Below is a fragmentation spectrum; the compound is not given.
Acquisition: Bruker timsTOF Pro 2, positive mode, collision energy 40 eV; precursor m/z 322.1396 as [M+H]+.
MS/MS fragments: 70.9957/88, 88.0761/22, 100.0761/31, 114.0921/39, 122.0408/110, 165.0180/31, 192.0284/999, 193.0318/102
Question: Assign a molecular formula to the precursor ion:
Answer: C16H21FN3OS+
Question: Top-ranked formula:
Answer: C16H20FN3OS
Question: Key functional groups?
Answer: secondary amine; tertiary amine; benzene ring; morpholine; thiazole; aryl fluoride
Question: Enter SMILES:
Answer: CN1CCOC(CNCc2csc(-c3ccccc3F)n2)C1
